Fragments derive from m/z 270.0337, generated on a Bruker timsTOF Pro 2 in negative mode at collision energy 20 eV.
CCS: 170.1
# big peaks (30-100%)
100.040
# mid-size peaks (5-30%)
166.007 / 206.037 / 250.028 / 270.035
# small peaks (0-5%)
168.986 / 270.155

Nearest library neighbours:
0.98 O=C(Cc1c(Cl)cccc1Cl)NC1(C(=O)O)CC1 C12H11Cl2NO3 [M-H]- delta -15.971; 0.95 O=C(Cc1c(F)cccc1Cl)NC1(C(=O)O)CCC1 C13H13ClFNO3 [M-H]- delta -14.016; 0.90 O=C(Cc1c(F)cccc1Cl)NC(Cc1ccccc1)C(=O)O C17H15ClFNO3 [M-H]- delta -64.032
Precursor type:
[M-H]-
What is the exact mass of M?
271.0411
Formula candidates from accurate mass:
C12H11ClFNO3 (-0.6 ppm), C10H7F2N3O4 (+1.9 ppm), C9H12ClF2NO4 (-4.9 ppm); 34 CHNOPSFCl formulas within 10 ppm
What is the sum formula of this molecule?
C12H11ClFNO3
What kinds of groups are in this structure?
carboxylic acid, amide, benzene ring, aryl fluoride, aryl chloride
Canonical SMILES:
O=C(Cc1c(F)cccc1Cl)NC1(C(=O)O)CC1
Name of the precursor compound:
1-[2-(2-chloro-6-fluorophenyl)acetamido]cyclopropane-1-carboxylic acid
